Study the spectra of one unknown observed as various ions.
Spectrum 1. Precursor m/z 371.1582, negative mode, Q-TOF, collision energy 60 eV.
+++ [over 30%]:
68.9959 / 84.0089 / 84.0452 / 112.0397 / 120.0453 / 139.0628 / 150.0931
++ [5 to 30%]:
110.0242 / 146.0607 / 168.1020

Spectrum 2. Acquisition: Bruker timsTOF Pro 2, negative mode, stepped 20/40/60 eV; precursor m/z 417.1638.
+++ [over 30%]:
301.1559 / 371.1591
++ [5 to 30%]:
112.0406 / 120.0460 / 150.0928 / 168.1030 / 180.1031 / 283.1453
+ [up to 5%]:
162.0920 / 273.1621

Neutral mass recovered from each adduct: 372.1655 from 371.1582 as [M-H]-; 372.1656 from 417.1638 as [M+HCOO]-.
Composition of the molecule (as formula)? C18H23F3N2O3
Give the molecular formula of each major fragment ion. from the [M+HCOO]- precursor, 371.1591 C18H22F3N2O3-, 301.1559 C17H21N2O3-, 168.1030 C9H14NO2-, 150.0928 C9H12NO-, 120.0460 C7H6NO-
Molecule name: 1-benzoyl-N-(1,1,1-trifluoro-2-hydroxypentan-3-yl)piperidine-3-carboxamide
SMILES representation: CCC(NC(=O)C1CCCN(C(=O)c2ccccc2)C1)C(O)C(F)(F)F
